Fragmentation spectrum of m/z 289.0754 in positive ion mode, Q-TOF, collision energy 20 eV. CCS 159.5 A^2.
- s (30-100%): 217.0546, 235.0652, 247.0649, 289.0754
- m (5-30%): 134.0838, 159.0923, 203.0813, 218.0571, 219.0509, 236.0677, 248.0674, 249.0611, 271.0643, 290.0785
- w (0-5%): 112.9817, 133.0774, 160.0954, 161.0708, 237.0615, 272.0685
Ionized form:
[M+H]+
Neutral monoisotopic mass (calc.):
288.0681
Which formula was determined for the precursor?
C13H13N4O2S+
Which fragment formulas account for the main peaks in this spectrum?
271.0643 C13H11N4OS+, 247.0649 C11H11N4OS+, 235.0652 C10H11N4OS+, 217.0546 C10H9N4S+, 159.0923 C10H11N2+
Write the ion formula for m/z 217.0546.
C10H9N4S+
Losses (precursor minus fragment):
H2O (water) to 271.0643
Which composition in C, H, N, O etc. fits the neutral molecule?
C13H12N4O2S
RDBE:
10
Which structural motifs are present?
amide; lactam; benzene ring
Translate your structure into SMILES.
C1CC(=O)N(C)c2ccccc2N1C(=O)c1cnsn1
